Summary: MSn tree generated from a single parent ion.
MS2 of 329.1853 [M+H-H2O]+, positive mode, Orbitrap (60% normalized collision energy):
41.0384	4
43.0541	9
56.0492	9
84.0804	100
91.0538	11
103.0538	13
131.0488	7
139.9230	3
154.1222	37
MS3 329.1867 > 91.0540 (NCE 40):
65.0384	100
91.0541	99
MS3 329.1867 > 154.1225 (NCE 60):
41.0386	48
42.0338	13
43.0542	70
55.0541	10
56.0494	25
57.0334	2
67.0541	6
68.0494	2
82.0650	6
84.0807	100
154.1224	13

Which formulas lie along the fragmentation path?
C19H25N2O3+ -(C12H18N2O3)-> C7H7+
C19H25N2O3+ -(C10H9NO2)-> C9H16NO+
1. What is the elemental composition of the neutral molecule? C19H26N2O4
2. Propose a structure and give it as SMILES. CC(C)C(=O)NC1CCCN(C(=O)CCc2ccccc2C(=O)O)C1
